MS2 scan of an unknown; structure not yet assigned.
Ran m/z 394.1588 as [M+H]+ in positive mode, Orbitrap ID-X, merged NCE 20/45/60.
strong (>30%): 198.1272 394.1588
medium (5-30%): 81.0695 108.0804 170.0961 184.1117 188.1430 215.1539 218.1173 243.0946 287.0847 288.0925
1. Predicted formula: C22H23N3O2S
2. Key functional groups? carboxylic acid, aniline nitrogen, benzene ring
3. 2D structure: Cc1cccc(NC2=NC(=S)N(c3cccc(C(=O)O)c3)C23CCCCC3)c1
